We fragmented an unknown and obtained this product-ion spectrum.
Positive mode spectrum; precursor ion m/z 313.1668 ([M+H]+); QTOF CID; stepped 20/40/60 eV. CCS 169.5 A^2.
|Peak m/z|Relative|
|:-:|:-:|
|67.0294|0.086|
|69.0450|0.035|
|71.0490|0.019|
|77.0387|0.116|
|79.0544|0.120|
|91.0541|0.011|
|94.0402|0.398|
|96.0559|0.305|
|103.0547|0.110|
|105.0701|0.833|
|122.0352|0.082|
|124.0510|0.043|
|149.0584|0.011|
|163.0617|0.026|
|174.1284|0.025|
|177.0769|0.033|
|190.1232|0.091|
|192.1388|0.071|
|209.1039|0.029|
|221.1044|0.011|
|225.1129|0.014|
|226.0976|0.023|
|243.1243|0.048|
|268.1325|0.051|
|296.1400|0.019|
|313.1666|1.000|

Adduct [M+H]+ -> M = 313.1668 - 1.0073 = 312.1595 Da
The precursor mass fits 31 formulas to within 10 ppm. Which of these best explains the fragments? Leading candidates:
C14H21FN4O3 -0.8 ppm, 95%
C17H20N4O2 +2.9 ppm, 99%
C12H21ClN8 +5.6 ppm, 96%
C10H17FN10O +7.8 ppm, 98%
C14H24N4O2S -7.9 ppm, 94%
Tied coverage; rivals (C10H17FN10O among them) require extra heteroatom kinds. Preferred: C17H20N4O2, +2.9 ppm, RDBE 10.
Consistent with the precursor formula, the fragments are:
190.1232 C12H16NO+, loss of C5H5N3O
105.0701 C8H9+, loss of C9H12N4O2
103.0547 C8H7+, loss of C9H14N4O2
96.0559 C4H6N3+, loss of C13H15NO2
94.0402 C4H4N3+, loss of C13H17NO2
79.0544 C6H7+, loss of C11H14N4O2
77.0387 C6H5+, loss of C11H16N4O2; phenyl
With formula C17H20N4O2, the structure that explains the spectrum is Nc1nccnc1C(=O)N(CCc1ccccc1)C1CCOC1.
